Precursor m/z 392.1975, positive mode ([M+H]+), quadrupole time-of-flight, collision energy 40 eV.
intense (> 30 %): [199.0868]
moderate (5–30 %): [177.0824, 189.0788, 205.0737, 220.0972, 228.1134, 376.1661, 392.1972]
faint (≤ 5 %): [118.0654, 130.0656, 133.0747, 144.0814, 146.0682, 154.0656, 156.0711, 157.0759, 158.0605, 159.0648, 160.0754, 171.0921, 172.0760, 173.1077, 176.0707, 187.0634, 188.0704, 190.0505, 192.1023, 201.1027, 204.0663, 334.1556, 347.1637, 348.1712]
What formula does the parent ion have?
C23H26N3O3+
Product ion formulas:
376.1661 C22H22N3O3+, 348.1712 C21H22N3O2+, 228.1134 C13H14N3O+, 220.0972 C12H14NO3+, 199.0868 C12H11N2O+, 189.0788 C11H11NO2+, 176.0707 C10H10NO2+, 171.0921 C11H11N2+
Precursor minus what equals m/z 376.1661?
CH4
What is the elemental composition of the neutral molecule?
C23H25N3O3
Index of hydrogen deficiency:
13
In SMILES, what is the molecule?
COc1cc2c(cc1OC)CN(C(=O)c1c(C)nn(-c3ccccc3)c1C)CC2
